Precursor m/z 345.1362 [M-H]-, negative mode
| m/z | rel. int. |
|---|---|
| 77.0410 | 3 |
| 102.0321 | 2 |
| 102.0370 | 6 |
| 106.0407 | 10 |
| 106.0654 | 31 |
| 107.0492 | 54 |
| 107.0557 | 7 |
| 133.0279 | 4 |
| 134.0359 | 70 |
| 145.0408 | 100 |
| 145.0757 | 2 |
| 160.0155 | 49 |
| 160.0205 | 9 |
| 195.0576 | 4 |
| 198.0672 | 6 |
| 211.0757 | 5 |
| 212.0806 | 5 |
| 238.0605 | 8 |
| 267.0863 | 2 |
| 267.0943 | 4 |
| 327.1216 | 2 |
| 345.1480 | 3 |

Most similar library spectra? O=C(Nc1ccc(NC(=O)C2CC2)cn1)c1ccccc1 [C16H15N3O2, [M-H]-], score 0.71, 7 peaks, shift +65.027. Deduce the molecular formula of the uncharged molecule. C20H18N4O2. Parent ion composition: C20H17N4O2-. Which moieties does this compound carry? amide; benzene ring; pyridine. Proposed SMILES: Cc1ccc(C(=O)Nc2ccc(NC(=O)c3ccccc3)nc2)c(C)n1. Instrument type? Bruker timsTOF Pro 2. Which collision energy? 60 eV. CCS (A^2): 194.6.
